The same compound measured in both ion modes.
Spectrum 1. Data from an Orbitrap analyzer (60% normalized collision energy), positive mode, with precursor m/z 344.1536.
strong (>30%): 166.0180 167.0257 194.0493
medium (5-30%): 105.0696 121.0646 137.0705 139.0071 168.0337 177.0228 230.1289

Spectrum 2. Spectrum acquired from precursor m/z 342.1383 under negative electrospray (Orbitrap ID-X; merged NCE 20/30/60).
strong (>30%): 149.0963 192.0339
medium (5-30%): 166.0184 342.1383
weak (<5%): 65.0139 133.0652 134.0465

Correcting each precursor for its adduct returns 343.1463 from 344.1536 as [M+H]+, 343.1456 from 342.1383 as [M-H]-.
FORMULA	C17H21N5OS
FRAGMENTS	from the [M+H]+ precursor, 194.0493 C7H8N5S+; 177.0228 C7H5N4S+; 168.0337 C5H6N5S+; 167.0257 C5H5N5S+; 166.0180 C5H4N5S+
SMILES	Cc1ccc(C(C)C)c(OCCSc2nc3ncnc(N)c3[nH]2)c1
